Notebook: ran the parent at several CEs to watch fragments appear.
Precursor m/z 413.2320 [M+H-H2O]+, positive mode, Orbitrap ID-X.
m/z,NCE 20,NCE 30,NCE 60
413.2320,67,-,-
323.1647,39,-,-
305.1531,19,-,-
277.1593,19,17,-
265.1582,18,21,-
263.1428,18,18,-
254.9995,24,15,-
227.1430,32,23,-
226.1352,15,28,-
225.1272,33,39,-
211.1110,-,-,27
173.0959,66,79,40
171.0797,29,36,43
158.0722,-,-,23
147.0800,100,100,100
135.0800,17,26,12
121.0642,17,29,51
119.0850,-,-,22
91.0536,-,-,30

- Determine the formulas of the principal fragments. 323.1647 C21H23O3+; 305.1531 C21H21O2+; 277.1593 C20H21O+; 265.1582 C19H21O+; 263.1428 C19H19O+; 227.1430 C16H19O+; 226.1352 C16H18O+; 225.1272 C16H17O+
- Top-ranked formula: C25H34O6
- Candidate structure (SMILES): OCC(=O)C12OC(CCC)OC1CC1C3CCC4=CC(=O)C=CC4(C)C3C(O)CC12C
- What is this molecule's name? budesonide
